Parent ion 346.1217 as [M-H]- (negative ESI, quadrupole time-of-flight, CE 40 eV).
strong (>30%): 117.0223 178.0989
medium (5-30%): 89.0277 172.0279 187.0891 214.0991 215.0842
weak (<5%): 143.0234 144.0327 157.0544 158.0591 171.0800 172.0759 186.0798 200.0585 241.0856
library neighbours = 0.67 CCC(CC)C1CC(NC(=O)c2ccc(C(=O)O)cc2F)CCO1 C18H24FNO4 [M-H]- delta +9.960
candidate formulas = C17H18FN3O4 (+2.4 ppm), C13H22F4NO3P (+4.7 ppm), C15H18ClN7O (+8.2 ppm), C14H28ClF2NS2 (-8.6 ppm); 74 CHNOPSFCl formulas within 10 ppm
formula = C17H18FN3O4
precursor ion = C17H17FN3O4-
fragments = 178.0989 C9H12N3O-, 172.0759 C11H10NO-, 117.0223 C7H3NO-
smiles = CC(C)C(NC(=O)c1ccc(C(=O)O)cc1F)c1nc(C2CC2)no1
name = 4-{[1-(3-cyclopropyl-1,2,4-oxadiazol-5-yl)-2-methylpropyl]carbamoyl}-3-fluorobenzoic acid
